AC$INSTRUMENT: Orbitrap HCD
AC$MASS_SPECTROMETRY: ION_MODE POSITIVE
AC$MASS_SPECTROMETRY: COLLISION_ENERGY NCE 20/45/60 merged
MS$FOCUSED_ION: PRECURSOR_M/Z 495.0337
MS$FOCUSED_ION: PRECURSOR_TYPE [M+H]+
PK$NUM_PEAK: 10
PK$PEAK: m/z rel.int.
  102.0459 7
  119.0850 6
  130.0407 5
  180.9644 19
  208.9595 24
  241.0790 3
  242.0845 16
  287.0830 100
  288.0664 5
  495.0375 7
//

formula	C24H16BrFN2O4
smiles	O=C(O)Cc1ccc2oc(-c3ccc(NC(=O)C=Cc4ccc(Br)cc4)c(F)c3)nc2c1
